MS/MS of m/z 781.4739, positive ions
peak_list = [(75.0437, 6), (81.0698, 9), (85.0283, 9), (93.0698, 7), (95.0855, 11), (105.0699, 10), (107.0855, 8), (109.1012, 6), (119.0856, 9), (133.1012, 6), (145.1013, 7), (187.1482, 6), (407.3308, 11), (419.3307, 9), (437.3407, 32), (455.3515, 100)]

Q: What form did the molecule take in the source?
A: [M+H]+
Q: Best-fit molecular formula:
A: C42H68O13
Q: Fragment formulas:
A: 455.3515 C30H47O3+; 437.3407 C30H45O2+; 407.3308 C29H43O+; 105.0699 C8H9+; 95.0855 C7H11+
Q: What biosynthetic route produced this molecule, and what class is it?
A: Terpenoids > Triterpenoids
Q: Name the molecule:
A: saikosaponin B
Q: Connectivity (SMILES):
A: CC1OC(OC2CCC3(C)C(CCC4(C)C3C=CC3=C5CC(C)(C)CCC5(CO)C(O)CC34C)C2(C)CO)C(O)C(OC2OC(CO)C(O)C(O)C2O)C1O
Q: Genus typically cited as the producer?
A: Bupleurum
Q: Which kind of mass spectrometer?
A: Orbitrap ID-X, MSn scans merged into one pseudo-MS2
Q: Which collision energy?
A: NCE 15/20/40/60 merged
